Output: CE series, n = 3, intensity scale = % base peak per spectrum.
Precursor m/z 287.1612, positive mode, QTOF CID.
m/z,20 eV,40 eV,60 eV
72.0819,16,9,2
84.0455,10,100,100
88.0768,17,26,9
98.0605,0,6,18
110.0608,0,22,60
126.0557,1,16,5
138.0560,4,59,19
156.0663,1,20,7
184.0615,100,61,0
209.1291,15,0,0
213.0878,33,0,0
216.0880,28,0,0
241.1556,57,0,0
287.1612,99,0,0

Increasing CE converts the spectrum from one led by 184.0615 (C8H10NO4+) to one led by 84.0455 (C4H6NO+).
adduct: [M+H]+
fragments: 241.1556 C12H21N2O3+; 216.0880 C9H14NO5+; 213.0878 C9H13N2O4+; 209.1291 C11H17N2O2+; 184.0615 C8H10NO4+; 156.0663 C7H10NO3+; 138.0560 C7H8NO2+; 126.0557 C6H8NO2+
formula: C13H22N2O5
name: 4-methoxy-2-{[5-oxo-1-(propan-2-yl)pyrrolidin-3-yl]formamido}butanoic acid
smiles: COCCC(NC(=O)C1CC(=O)N(C(C)C)C1)C(=O)O
